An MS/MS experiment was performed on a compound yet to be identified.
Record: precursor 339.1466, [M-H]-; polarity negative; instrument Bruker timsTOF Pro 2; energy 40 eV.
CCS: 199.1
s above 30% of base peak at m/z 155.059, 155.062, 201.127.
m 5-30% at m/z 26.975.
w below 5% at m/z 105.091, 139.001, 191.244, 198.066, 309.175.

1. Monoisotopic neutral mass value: 340.1535
2. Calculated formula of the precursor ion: C18H19N4O3-
3. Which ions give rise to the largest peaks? 155.062 C10H7N2-
4. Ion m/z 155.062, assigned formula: C10H7N2-
5. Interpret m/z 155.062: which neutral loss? C8H12N2O3
6. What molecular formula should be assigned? C18H20N4O3
7. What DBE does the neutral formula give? 11
8. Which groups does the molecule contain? amide; benzene ring; morpholine; pyrimidine
9. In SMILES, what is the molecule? O=C(NCCC(=O)N1CCOCC1)c1cnc(-c2ccccc2)nc1
10. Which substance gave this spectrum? N-[3-(morpholin-4-yl)-3-oxopropyl]-2-phenylpyrimidine-5-carboxamide
